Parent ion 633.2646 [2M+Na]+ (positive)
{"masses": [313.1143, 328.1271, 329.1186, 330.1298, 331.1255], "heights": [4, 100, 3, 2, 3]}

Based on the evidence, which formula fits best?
C15H19N3O4
Fragment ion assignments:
328.1271 C15H19N3NaO4+
Which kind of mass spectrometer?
Bruker timsTOF Pro 2
Energy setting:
20/40/60 eV combined
CCS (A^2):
232.4
